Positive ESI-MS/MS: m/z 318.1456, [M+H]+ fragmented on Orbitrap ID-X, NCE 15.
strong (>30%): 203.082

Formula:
C16H19N3O4
Anyone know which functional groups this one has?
carboxylic acid, amide, pyrrolidine
Structure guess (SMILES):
n1(-c2cc(C)on2)c(C)cc(C(=O)N2CCCC2C(=O)O)c1C
